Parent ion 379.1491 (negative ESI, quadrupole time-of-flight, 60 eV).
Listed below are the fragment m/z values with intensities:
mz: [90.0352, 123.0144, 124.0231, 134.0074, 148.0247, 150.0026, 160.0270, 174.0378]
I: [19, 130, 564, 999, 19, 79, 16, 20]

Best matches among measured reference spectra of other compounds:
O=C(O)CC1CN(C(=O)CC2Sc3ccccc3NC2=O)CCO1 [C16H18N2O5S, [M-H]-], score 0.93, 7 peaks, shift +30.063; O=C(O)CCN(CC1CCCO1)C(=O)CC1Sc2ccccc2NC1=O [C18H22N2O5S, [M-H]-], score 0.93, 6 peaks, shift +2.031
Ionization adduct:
[M-H]-
Enter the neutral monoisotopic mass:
380.1558
Which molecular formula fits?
C22H24N2O2S
2D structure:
Cc1ccc(CN(C(=O)CC2Sc3ccccc3NC2=O)C2CC2)cc1C
